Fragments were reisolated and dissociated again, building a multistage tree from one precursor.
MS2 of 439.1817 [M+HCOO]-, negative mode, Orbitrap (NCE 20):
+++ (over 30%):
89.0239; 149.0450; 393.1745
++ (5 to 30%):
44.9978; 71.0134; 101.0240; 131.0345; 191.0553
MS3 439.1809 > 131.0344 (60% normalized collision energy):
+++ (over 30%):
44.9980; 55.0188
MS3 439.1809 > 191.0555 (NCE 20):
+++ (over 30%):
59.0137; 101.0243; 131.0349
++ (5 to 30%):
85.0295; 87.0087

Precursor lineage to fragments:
C18H31O12- -(C13H24O8)-> C5H7O4-
C18H31O12- -(C11H20O6)-> C7H11O6-
formula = C17H30O10
class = Fatty acyl glycosides
name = (Z)-3-Hexenylvicianoside
smiles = CCC=CCCOC1OC(COC2OCC(O)C(O)C2O)C(O)C(O)C1O
